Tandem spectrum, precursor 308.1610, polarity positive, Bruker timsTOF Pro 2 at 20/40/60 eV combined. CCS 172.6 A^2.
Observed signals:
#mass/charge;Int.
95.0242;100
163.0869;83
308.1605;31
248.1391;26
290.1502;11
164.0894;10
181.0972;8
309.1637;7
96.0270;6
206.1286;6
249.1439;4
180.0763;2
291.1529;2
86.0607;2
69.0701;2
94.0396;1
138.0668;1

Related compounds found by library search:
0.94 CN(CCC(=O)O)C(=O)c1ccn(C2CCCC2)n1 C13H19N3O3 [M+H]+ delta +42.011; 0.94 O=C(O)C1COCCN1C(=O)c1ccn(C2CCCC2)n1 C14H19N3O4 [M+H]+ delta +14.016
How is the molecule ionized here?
[M+H]+
Which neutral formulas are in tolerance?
C15H21N3O4 (+1.7 ppm), C13H26NO5P (-3.7 ppm), C16H22FN3S (+6.1 ppm), C14H24F2NO2P (+8.0 ppm), C12H25N3O4S (-9.3 ppm); 21 CHNOPSFCl formulas within 10 ppm
Neutral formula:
C15H21N3O4
Ring/double-bond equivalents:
7
Name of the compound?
2-[4-(1-cyclopentyl-1H-pyrazole-3-carbonyl)morpholin-3-yl]acetic acid
Compound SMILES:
O=C(O)CC1COCCN1C(=O)c1ccn(C2CCCC2)n1
